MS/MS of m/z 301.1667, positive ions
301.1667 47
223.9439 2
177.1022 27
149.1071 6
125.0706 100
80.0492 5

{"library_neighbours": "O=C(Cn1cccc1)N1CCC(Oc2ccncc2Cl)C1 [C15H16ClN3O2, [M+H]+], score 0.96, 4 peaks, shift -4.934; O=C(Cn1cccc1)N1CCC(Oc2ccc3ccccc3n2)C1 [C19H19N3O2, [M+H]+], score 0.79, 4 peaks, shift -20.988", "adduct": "[M+H]+", "candidate_formulas": "C9H20N10S (+0.4 ppm), C8H22ClFN8O (+1.7 ppm), C16H20N4O2 (+2.7 ppm), C16H28OS2 (+4.2 ppm); 13 CHNOPSFCl formulas within 5 ppm", "formula": "C16H20N4O2", "smiles": "Cc1cc(OC2CCN(C(=O)Cn3cccc3)C2)nc(C)n1", "instrument": "Orbitrap ID-X", "collision_energy": "NCE 15%"}
